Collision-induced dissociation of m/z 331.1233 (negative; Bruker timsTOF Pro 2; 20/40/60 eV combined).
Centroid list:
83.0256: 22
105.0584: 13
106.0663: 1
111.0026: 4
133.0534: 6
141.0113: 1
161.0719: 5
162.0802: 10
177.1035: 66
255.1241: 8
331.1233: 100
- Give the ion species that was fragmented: [M-H]-
- From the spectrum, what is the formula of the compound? C16H20N4O2S
- Tentative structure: CC(=O)Nc1nc(CNc2ccc(C(=O)N(C)C)c(C)c2)cs1
